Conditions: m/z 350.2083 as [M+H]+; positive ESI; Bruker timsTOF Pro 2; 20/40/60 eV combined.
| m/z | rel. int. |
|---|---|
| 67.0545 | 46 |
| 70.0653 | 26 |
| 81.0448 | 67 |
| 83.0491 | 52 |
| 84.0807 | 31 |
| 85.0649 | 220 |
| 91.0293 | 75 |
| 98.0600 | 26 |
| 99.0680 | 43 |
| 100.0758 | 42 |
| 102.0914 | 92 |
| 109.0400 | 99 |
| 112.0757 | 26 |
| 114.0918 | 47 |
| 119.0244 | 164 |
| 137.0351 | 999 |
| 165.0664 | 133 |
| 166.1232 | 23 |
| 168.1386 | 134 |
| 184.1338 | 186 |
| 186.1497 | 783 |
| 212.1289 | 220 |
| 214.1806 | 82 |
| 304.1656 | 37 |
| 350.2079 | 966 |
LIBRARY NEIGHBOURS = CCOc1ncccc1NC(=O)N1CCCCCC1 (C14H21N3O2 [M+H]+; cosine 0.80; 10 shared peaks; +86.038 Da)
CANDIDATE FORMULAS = C18H27N3O4 (+2.5 ppm), C12H28N7O3P (+5.4 ppm), C13H25F2N7O2 (-7.9 ppm), C15H28F5NO2 (-8.6 ppm); 29 CHNOPSFCl formulas within 10 ppm
FORMULA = C18H27N3O4
FRAGMENTS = 212.1289 C11H18NO3+; 186.1497 C10H20NO2+; 184.1338 C10H18NO2+; 137.0351 C6H5N2O2+; 85.0649 C5H9O+
RDBE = 7
SMILES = CCOc1ncccc1NC(=O)N(CC1CCCO1)CC1CCCO1
NAME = 1-(2-ethoxypyridin-3-yl)-3,3-bis[(oxolan-2-yl)methyl]urea
